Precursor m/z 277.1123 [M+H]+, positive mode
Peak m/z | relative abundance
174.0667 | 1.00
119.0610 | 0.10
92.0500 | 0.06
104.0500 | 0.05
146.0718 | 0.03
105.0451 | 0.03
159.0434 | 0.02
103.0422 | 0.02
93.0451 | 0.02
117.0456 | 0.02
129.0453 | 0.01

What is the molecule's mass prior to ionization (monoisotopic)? 276.1045
What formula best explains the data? C13H16N4OS
What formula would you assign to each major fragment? 174.0667 C9H8N3O+, 146.0718 C8H8N3+
Proposed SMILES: Cn1ncc(C(=O)N2CCSCC2)c1-n1cccc1
Name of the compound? 4-[1-methyl-5-(1H-pyrrol-1-yl)-1H-pyrazole-4-carbonyl]thiomorpholine
Instrument: Bruker timsTOF Pro 2
Which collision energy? 40 eV
Collision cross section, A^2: 158.9
